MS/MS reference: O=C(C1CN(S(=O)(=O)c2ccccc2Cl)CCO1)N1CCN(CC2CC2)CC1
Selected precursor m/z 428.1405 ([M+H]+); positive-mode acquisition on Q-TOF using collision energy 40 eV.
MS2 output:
84.0447;63 C4H6NO+
87.0920;40 C4H11N2+
141.1393;18 C8H17N2+
158.9671;13 C6H4ClOS+
170.1291;17 C8H16N3O+
171.1369;21
260.0150;58 C10H11ClNO3S+
331.0521;24 C13H16ClN2O4S+
346.0991;17 C14H21ClN3O3S+
374.0950;100 C15H21ClN3O4S+
385.0992;11 C17H22ClN2O4S+
428.1407;32 C19H27ClN3O4S+
CCS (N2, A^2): 188.6
